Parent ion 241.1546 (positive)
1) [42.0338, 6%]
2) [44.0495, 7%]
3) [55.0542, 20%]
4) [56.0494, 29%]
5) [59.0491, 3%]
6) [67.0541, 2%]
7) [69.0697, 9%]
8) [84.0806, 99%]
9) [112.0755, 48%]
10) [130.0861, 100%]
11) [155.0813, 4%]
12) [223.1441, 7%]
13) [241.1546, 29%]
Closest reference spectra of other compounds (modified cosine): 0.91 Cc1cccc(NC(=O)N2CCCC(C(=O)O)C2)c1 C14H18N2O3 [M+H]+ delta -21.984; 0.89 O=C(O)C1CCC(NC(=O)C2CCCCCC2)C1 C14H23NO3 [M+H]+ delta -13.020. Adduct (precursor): [M+H]+. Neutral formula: C12H20N2O3. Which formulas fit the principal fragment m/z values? 130.0861 C6H12NO2+, 112.0755 C6H10NO+, 84.0806 C5H10N+. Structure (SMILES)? O=C(O)C1CCCN(C(=O)NC2CCCC2)C1. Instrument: Orbitrap ID-X, MSn scans merged into one pseudo-MS2. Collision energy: merged NCE 20/30/40/60.
